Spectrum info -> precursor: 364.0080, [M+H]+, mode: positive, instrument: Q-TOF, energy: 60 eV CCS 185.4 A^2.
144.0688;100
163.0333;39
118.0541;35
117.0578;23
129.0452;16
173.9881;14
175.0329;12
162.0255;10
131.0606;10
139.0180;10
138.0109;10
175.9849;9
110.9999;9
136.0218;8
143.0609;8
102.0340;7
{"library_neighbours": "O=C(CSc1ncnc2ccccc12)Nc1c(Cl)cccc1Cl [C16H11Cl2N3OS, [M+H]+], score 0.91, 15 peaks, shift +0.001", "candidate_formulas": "C12H6FN7O2S2 (-0.3 ppm), C16H7F2NO5S (-1.6 ppm), C16H11Cl2N3OS (+2.0 ppm), C14H16Cl2NO2PS (-2.5 ppm); 136 CHNOPSFCl formulas within 10 ppm", "formula": "C16H11Cl2N3OS", "smiles": "O=C(CSc1ncnc2ccccc12)Nc1ccc(Cl)cc1Cl"}
